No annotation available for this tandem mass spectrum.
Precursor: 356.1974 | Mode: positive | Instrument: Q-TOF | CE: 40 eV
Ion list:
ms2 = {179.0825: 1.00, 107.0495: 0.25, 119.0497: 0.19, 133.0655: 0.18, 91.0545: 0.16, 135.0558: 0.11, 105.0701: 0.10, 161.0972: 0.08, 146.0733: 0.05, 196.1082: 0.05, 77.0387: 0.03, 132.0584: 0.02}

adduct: [M+H]+
precursor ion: C20H26N3O3+
formula: C20H25N3O3
rdbe: 10
smiles: CC1Cc2c(C(=O)NCc3ccccc3OCC3CC3)n[nH]c2C(C)O1
